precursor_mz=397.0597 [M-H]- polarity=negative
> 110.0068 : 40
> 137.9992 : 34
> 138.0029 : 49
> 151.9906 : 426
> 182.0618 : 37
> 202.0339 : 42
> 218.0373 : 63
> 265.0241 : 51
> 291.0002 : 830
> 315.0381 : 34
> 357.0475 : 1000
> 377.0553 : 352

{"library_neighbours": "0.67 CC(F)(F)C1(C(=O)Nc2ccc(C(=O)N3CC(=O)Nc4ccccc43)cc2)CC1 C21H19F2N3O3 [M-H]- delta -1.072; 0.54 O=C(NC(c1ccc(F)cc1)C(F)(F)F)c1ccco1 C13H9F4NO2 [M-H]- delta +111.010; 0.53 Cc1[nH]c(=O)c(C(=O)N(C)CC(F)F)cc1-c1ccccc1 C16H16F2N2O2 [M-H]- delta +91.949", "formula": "C18H17ClF2N2O2S", "fragments": "377.0553 C18H15ClFN2O2S-; 357.0475 C18H14ClN2O2S-; 291.0002 C13H8ClN2O2S-; 218.0373 C12H9ClNO-; 151.9906 C7H3ClNO-; 110.0068 C5H4NS-", "rdbe": "10", "smiles": "c1(NC(=O)C2(C(C)(F)F)CC2)ccc(Cl)c(C(=O)NCc2cccs2)c1", "instrument": "Bruker timsTOF Pro 2", "collision_energy": "40 eV", "ccs": "195.7"}
